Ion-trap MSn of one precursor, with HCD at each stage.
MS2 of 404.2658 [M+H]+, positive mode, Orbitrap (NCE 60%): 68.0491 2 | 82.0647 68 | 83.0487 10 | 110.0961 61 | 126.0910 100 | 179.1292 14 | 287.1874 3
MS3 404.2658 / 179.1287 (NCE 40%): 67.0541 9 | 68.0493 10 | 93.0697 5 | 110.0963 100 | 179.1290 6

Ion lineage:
C21H34N5O3+, minus C12H19NO3 gives C9H15N4+
formula	C21H33N5O3
smiles	CC(C)(C)OC(=O)N1CCC(CC(=O)N2C3CCC2CC(n2cncn2)C3)CC1
